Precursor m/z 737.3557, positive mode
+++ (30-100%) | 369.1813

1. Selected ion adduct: [2M+H]+
2. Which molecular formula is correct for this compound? C21H24N2O4
3. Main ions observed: 369.1813 C21H25N2O4+
4. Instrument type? Bruker timsTOF Pro 2
5. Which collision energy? 20 eV
6. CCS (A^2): 263.5
